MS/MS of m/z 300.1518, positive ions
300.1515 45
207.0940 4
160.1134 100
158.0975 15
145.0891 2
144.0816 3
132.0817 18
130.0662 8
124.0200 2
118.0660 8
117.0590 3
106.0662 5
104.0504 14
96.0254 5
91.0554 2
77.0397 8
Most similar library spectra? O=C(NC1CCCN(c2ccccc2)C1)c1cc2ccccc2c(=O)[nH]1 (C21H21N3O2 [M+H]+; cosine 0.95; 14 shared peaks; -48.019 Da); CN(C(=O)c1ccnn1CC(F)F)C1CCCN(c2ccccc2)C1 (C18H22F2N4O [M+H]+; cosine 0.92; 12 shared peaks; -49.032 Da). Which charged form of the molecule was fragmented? [M+H]+. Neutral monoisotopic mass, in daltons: 299.1434. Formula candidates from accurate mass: C9H25N5O2S2 (-1.5 ppm), C9H20ClF2N7 (+2.8 ppm), C17H18FN3O (+3.8 ppm), C10H15F2N9 (+8.9 ppm); 26 CHNOPSFCl formulas within 10 ppm. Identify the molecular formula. C17H18FN3O. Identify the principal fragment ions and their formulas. 207.0940 C11H12FN2O+, 96.0254 C5H3FN+. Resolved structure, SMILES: O=C(NC1CCCN(c2ccccc2)C1)c1ccc(F)cn1. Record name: 5-fluoro-N-(1-phenylpiperidin-3-yl)pyridine-2-carboxamide. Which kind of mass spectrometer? Bruker timsTOF Pro 2. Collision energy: 20/40/60 eV combined. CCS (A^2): 174.3.
